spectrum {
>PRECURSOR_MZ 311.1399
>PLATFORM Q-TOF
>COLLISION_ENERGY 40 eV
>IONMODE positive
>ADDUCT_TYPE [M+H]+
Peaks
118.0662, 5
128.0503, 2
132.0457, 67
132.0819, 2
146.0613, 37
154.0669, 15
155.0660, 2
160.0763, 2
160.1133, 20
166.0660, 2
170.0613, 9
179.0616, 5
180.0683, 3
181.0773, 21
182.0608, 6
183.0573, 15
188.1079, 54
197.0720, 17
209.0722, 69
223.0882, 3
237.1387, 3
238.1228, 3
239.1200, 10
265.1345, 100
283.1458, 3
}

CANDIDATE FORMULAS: C18H18N2O3 (+2.8 ppm), C8H19FN8O2S (-3.1 ppm), C15H22N2O3S (-8.0 ppm); 39 CHNOPSFCl formulas within 10 ppm
FORMULA: C18H18N2O3
FRAGMENTS: 265.1345 C17H17N2O+, 209.0722 C13H9N2O+, 188.1079 C12H14NO+, 146.0613 C9H8NO+, 132.0457 C8H6NO+
NEUTRAL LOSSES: CH2O2 (formic acid (or H2O + CO)) to 265.1345
GROUPS: carboxylic acid, amide, benzene ring, pyridine
SMILES: C1CCc2ccccc2N(C(=O)c2ccnc(C(=O)O)c2)CC1
